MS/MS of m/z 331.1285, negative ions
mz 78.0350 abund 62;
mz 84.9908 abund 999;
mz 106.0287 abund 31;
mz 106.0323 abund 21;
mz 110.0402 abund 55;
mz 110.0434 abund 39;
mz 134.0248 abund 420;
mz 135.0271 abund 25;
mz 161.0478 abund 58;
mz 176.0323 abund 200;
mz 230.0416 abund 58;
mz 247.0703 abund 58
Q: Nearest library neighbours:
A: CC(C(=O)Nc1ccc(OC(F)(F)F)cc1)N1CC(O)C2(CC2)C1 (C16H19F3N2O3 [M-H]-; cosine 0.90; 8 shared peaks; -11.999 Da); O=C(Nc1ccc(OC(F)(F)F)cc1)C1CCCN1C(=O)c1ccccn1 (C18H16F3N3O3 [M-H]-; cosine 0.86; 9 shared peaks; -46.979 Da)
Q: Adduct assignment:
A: [M-H]-
Q: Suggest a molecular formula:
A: C15H19F3N2O3
Q: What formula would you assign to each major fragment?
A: 176.0323 C7H5F3NO-, 161.0478 C9H7NO2-, 134.0248 C7H4NO2-, 84.9908 CF3O-, 78.0350 C5H4N-
Q: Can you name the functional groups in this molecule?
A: amide, alcohol, tertiary amine, benzene ring, piperidine, trifluoromethyl
Q: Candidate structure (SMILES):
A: CC(C(=O)Nc1ccc(OC(F)(F)F)cc1)N1CCC(O)CC1
Q: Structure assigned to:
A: 2-(4-hydroxypiperidin-1-yl)-N-[4-(trifluoromethoxy)phenyl]propanamide
Q: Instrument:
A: Bruker timsTOF Pro 2
Q: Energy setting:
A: 60 eV
Q: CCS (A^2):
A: 177.4
